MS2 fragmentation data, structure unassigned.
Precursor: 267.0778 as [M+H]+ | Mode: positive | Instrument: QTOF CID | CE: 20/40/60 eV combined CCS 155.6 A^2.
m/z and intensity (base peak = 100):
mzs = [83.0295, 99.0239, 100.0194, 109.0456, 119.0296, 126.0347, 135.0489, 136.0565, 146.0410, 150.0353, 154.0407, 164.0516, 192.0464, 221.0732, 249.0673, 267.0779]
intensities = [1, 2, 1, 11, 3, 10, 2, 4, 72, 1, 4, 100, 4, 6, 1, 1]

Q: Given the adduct [M+H]+, what is the neutral mass? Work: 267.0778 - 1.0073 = 266.0705 Da.
We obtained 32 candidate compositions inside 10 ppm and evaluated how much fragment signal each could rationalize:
C12H11FN2O4 +0.9 ppm, 98%
C7H14N4O5S +7.6 ppm, 89%
C10H8F2N6O -8.4 ppm, 99%
Product-ion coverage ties C12H11FN2O4 with C10H8F2N6O; formula assigned as C12H11FN2O4 (+0.9 ppm, RDBE 8).
Given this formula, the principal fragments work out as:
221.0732 C11H10FN2O2+, loss of formic acid (or H2O + CO) (CH2O2)
192.0464 C10H7FNO2+, loss of glycine (C2H5NO2)
164.0516 C9H7FNO+, loss of C3H5NO3
146.0410 C9H5FN+, loss of C3H7NO4
136.0565 C8H7FN+, loss of C4H5NO4
119.0296 C8H4F+, loss of C4H8N2O4
109.0456 C7H6F+, loss of C5H6N2O4; fluorobenzyl
Substructures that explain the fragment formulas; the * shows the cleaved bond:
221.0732 *CNC(=O)C1CC(=O)Nc2cc(F)ccc21
192.0464 *C(=O)C1CC(=O)Nc2cc(F)ccc21
164.0516 *C1CC(=O)Nc2cc(F)ccc21
It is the C12H11FN2O4 compound drawn as O=C(O)CNC(=O)C1CC(=O)Nc2cc(F)ccc21.
